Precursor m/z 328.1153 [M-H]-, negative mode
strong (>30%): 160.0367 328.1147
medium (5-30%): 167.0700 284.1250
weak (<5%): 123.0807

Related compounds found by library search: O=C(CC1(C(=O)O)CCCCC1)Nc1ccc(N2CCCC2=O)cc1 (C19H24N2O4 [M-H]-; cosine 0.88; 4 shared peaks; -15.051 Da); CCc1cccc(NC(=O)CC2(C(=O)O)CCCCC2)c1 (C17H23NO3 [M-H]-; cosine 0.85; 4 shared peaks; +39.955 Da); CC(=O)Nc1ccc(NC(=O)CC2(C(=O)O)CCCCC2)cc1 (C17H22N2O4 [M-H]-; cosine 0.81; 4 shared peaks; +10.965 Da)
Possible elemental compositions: C14H23N3O2S2 (-1.8 ppm), C10H20FN3O8 (-2.6 ppm), C14H17F6NO (+3.5 ppm), C16H18F3NO3 (-4.0 ppm), C12H24ClNO7 (-4.7 ppm); 26 CHNOPSFCl formulas within 5 ppm
Which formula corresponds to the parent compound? C16H18F3NO3
MS2 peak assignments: 284.1250 C15H17F3NO-; 160.0367 C7H5F3N-; 123.0807 C8H11O-
Name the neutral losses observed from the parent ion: CO2 (carbon dioxide) to 284.1250
How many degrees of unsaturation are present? 7
Which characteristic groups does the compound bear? carboxylic acid, amide, benzene ring, trifluoromethyl
Elucidated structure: O=C(O)CC1(CC(=O)Nc2ccc(C(F)(F)F)cc2)CCCC1
Instrument: Orbitrap ID-X
CE: NCE 20
